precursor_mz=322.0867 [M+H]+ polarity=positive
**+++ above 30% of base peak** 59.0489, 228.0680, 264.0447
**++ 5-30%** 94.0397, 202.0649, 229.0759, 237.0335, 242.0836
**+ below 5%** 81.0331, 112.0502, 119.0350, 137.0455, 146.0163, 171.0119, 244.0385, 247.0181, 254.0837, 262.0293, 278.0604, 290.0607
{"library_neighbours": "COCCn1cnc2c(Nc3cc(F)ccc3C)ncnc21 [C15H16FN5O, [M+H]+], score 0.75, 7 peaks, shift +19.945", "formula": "C14H13ClFN5O", "smiles": "n1cnc2c(ncn2CCOC)c1Nc1ccc(Cl)c(F)c1", "instrument": "Orbitrap ID-X", "collision_energy": "NCE 60"}
